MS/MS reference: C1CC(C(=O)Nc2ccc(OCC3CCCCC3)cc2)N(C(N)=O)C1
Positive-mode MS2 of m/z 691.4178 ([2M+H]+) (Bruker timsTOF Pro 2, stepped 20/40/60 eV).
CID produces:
70.066	13	C4H8N+
113.071	43	C5H9N2O+
141.067	41	C6H9N2O2+
303.208	21	C18H27N2O2+
346.212	100	C19H28N3O3+
CCS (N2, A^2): 271.8
